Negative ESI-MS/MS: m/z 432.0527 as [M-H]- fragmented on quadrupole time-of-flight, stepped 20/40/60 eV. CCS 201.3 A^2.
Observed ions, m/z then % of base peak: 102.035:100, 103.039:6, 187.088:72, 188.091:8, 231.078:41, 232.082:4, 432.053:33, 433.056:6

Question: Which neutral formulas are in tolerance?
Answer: C20H17Cl2N3O4 (+0.8 ppm), C11H21ClN5O7PS (+2.8 ppm), C18H22Cl2NO5P (-3.0 ppm), C11H9F6N7O5 (+7.0 ppm), C17H16F4N3O2PS (-8.6 ppm); 284 CHNOPSFCl formulas within 10 ppm
Question: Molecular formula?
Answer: C20H17Cl2N3O4
Question: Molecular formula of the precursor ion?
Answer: C20H16Cl2N3O4-
Question: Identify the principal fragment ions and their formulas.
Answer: 231.078 C12H11N2O3-, 187.088 C11H11N2O-
Question: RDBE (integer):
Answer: 13
Question: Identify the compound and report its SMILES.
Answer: Clc1cccc(Cl)c1NC(=O)COC(=O)c1nn(CCC)c(=O)c2ccccc12
